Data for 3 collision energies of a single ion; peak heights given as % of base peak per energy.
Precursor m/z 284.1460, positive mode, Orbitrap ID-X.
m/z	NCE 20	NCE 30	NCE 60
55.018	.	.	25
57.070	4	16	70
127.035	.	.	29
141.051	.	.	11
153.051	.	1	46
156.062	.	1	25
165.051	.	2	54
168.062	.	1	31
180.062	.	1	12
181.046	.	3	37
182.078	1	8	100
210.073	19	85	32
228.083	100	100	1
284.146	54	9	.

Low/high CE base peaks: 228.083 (C11H12F2NO2+) / 182.078 (C10H10F2N+).
Identify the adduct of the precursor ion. [M+H]+
Determine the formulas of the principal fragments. 228.083 C11H12F2NO2+, 210.073 C11H10F2NO+, 182.078 C10H10F2N+, 181.046 C10H7F2O+, 180.062 C10H8F2N+, 168.062 C9H8F2N+, 165.051 C10H7F2+, 156.062 C8H8F2N+
Chemical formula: C15H19F2NO2
Structure, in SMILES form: CC(C)(C)N1CC(C(=O)O)C(c2ccc(F)cc2F)C1
